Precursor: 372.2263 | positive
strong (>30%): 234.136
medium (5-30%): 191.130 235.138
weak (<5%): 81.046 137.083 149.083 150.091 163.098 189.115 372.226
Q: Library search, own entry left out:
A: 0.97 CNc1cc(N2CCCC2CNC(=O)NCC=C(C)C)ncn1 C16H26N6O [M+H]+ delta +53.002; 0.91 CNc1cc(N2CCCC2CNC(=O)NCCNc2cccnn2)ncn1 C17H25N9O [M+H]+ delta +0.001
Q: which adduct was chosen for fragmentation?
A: [M+H]+
Q: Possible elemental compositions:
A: C14H34FN5OS2 (+0.4 ppm), C17H25N9O (+2.2 ppm), C18H33ClF3NO (-3.4 ppm), C15H35FN3O2PS (+5.0 ppm), C15H33NO9 (+9.4 ppm); 42 CHNOPSFCl formulas within 10 ppm
Q: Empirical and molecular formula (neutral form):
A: C17H25N9O
Q: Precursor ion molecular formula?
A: C17H26N9O+
Q: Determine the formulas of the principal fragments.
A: 234.136 C11H16N5O+, 191.130 C10H15N4+, 163.098 C8H11N4+
Q: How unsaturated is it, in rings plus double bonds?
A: 10
Q: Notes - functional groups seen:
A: urea, pyrrolidine, pyrimidine
Q: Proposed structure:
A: C(=O)(NCCNc1cnccn1)NCC1CCCN1c1cc(NC)ncn1
Q: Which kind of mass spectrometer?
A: Bruker timsTOF Pro 2
Q: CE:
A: stepped 20/40/60 eV
Q: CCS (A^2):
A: 191.0
